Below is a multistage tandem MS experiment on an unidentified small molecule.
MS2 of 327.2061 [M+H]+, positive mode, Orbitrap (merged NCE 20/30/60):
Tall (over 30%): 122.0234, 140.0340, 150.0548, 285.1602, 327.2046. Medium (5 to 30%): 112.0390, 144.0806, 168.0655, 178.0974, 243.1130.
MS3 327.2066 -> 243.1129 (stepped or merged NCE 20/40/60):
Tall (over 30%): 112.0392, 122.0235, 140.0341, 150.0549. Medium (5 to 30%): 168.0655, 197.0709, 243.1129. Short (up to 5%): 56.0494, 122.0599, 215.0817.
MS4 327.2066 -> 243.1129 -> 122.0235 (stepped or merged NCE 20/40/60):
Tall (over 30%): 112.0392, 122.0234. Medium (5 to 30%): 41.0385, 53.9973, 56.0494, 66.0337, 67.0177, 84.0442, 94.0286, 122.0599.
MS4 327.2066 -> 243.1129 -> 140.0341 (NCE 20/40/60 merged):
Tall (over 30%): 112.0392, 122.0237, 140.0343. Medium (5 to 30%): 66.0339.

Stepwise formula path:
C20H27N2O2+ -(C6H12)-> C14H15N2O2+ -(C8H11N)-> C6H4NO2+
FORMULA: C20H26N2O2
SMILES: CCOc1ncccc1C(=O)Nc1c(C(C)C)cccc1C(C)C
